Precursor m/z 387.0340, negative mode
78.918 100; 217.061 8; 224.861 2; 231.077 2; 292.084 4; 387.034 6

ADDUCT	[M-H]-
FORMULA	C18H17BrN2O3
PRECURSOR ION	C18H16BrN2O3-
FRAGMENTS	292.084 C17H12N2O3-; 217.061 C11H9N2O3-; 78.918 Br-
SMILES	COc1cc(NC(=O)c2cccc(Br)c2)ccc1N1CCCC1=O
INSTRUMENT	Orbitrap ID-X
COLLISION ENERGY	NCE 45%
